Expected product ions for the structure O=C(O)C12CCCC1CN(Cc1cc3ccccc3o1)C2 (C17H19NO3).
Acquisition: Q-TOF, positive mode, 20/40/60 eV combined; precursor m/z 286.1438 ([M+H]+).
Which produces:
77.0385 10
103.0542 7
131.0495 100
286.1438 8
Ion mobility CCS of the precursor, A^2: 167.2
